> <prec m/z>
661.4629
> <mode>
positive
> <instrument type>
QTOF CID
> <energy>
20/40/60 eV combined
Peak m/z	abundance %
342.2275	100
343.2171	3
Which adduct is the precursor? [2M+Na]+
Neutral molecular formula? C17H29N5O
